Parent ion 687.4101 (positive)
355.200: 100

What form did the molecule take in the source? [2M+Na]+. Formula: C19H28N2O3. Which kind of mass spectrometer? Bruker timsTOF Pro 2. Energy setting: 60 eV. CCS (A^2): 273.0.
